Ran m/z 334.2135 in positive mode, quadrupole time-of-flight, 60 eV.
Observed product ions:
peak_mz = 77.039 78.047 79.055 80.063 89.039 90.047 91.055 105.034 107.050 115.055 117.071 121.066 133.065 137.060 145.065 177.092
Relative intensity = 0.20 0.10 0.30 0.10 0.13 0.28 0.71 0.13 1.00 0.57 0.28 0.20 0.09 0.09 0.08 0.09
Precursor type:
[M+H]+
Write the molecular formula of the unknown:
C18H27N3O3
Top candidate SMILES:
COc1ccc(CN2CCN(C(=O)N(C)C)CC2)cc1OC1CC1
